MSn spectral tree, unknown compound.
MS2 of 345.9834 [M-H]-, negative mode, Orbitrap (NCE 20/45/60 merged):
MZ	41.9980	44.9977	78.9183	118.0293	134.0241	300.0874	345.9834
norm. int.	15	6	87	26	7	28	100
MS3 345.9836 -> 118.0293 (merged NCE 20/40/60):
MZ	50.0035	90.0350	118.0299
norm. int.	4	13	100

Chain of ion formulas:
C14H9BrN3O3- -(C7H5BrN2O2)-> C7H4NO-
Molecular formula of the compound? C14H10BrN3O3
Which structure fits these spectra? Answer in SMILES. O=C(NN=Cc1ccc2c(c1)OCO2)c1cncc(Br)c1
